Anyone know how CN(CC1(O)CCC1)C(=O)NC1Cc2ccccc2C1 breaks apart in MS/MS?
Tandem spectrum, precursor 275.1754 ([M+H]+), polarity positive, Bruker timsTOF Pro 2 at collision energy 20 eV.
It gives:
high [>30%] at m/z 98.097, 116.108, 257.165.
mid [5-30%] at m/z 275.175.
low [<5%] at m/z 70.066.
